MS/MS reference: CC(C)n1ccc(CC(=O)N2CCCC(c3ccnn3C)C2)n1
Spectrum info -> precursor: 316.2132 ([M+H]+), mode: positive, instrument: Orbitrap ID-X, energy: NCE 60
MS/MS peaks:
44.0493; 2 = C2H6N+ | 56.0492; 2 = C3H6N+ | 70.0648; 42 = C4H8N+ | 81.0444; 100 = C4H5N2+ | 84.0805; 3 = C5H10N+ | 95.0601; 17 = C5H7N2+ | 97.0757; 10 = C5H9N2+ | 99.0550; 7 | 109.0394; 6 = C5H5N2O+ | 109.0758; 3 = C6H9N2+ | 123.0915; 36 = C7H11N2+ | 135.0915; 3 = C8H11N2+ | 137.1072; 17 = C8H13N2+ | 149.1073; 3 = C9H13N2+ | 166.1339; 15 = C9H16N3+
